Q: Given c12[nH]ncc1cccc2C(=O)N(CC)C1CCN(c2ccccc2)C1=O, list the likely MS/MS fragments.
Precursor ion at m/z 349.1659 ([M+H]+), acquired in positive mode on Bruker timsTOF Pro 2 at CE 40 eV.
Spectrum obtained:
| m/z | rel. int. | ion |
|---|---|---|
| 145.041 | 100 | C8H5N2O+ |
| 117.046 | 15 | C7H5N2+ |
| 90.034 | 5 | C6H4N+ |
CCS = 183.4
